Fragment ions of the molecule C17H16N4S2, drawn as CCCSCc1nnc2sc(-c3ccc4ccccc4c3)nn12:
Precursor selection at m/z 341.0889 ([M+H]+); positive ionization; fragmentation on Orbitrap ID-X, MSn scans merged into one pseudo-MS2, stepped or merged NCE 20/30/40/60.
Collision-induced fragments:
56.9793:14[C2HS+] 83.9900:79 97.0103:7 136.0754:7 154.0650:6 171.0263:11 200.0431:7 265.0543:100[C14H9N4S+] 341.0885:92[C17H17N4S2+]
